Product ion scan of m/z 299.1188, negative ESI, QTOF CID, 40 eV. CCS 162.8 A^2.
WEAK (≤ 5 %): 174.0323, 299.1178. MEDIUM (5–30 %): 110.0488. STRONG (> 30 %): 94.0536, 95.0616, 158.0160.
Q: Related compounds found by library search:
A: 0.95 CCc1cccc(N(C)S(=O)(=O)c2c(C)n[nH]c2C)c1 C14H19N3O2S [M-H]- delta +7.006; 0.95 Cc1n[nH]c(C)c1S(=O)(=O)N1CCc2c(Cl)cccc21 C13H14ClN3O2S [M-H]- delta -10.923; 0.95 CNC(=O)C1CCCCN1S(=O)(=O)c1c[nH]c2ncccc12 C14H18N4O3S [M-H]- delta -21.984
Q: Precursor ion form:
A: [M-H]-
Q: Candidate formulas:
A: C12H20N4O3S (+1.5 ppm), C9H21FN4O4S (-2.3 ppm), C8H19F2N6O2P (-4.8 ppm), C14H21ClN2O3 (+6.7 ppm), C12H23ClF2N2S (+7.4 ppm); 37 CHNOPSFCl formulas within 10 ppm
Q: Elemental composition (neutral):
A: C12H20N4O3S
Q: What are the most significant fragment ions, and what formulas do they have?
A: 158.0160 C5H6N2O2S-; 110.0488 C5H6N2O-; 95.0616 C5H7N2-; 94.0536 C5H6N2-
Q: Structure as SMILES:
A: CCC1C(=O)NCCCN1S(=O)(=O)c1c(C)n[nH]c1C
